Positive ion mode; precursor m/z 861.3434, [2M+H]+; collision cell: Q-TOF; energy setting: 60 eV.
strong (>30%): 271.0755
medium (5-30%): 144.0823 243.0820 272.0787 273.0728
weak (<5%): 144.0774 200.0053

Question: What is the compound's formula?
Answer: C21H26N4O4S
Question: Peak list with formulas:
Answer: 144.0823 C10H10N+
Question: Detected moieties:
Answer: amide, sulfonamide, benzene ring, pyridine, indole
Question: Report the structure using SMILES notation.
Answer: CCN(CC)S(=O)(=O)c1ccc(=O)n(CC(=O)NCCc2c[nH]c3ccccc23)c1
